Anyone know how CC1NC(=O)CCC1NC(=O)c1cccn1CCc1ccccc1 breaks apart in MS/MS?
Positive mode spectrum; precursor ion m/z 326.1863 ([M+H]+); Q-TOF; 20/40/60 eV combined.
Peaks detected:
#1 198.0923; 100 <C13H12NO+>
#2 105.0705; 31 <C8H9+>
#3 170.0972; 14 <C12H12N+>
#4 131.0498; 13
#5 180.0815; 9 <C13H10N+>
#6 103.0548; 9 <C8H7+>
#7 168.0816; 8 <C12H10N+>
#8 79.0553; 4 <C6H7+>
#9 77.0396; 4 <C6H5+>
#10 80.0510; 3 <C5H6N+>
#11 326.1869; 3 <C19H24N3O2+>
#12 153.0704; 2 <C12H9+>
Collision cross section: 169.8
